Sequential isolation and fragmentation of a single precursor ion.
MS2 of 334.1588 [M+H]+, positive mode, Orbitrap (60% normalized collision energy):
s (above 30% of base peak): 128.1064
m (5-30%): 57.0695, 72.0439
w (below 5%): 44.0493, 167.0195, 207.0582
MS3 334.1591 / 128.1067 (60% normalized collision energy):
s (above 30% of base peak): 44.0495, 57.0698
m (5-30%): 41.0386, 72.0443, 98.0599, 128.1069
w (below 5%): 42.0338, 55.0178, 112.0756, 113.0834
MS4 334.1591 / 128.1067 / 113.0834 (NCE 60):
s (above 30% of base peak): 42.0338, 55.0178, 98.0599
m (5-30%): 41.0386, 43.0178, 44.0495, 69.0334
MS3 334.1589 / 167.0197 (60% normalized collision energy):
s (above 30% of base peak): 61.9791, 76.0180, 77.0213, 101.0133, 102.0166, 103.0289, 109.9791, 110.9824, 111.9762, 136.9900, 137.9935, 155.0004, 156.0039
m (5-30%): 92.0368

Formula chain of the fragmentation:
C17H24N3O2S+, minus C10H10N2OS gives C7H14NO+, minus CH3 gives C6H11NO+
FORMULA: C17H23N3O2S
SMILES: COc1ccc(-c2cnc(SCCNC(=O)C(C)(C)C)[nH]2)cc1
NAME: N-(2-((5-(4-methoxyphenyl)-1H-imidazol-2-yl)thio)ethyl)pivalamide
